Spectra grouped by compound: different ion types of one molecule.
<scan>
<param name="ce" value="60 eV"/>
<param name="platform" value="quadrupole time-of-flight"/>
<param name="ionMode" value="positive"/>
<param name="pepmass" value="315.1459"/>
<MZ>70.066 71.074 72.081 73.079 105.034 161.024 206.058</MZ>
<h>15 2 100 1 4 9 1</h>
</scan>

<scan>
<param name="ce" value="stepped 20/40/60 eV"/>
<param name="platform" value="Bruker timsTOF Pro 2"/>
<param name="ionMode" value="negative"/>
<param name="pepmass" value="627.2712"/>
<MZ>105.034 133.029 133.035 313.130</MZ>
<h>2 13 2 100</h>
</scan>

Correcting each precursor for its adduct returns 314.1386 from 315.1459 as [M+H]+, 314.1392 from 627.2712 as [2M-H]-.
{"formula": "C16H18N4O3", "fragments": "from the [M+H]+ precursor, 161.024 C9H5O3+; 105.034 C7H5O+; 72.081 C4H10N+; 70.066 C4H8N+", "smiles": "CN(C)CCn1ccc(NC(=O)c2coc3cc(O)ccc23)n1", "name": "N-{1-[2-(dimethylamino)ethyl]-1H-pyrazol-3-yl}-6-hydroxy-1-benzofuran-3-carboxamide"}
